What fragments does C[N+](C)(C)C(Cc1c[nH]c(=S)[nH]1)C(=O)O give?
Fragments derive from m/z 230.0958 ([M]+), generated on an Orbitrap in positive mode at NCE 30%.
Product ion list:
m/z:127.032, intensity:100, annotation:C5H7N2S+
m/z:60.080, intensity:30, annotation:C3H10N+
m/z:186.106, intensity:13, annotation:C8H16N3S+
m/z:100.021, intensity:5
m/z:69.057, intensity:3, annotation:C4H7N+
m/z:86.005, intensity:3
m/z:68.049, intensity:3, annotation:C4H6N+
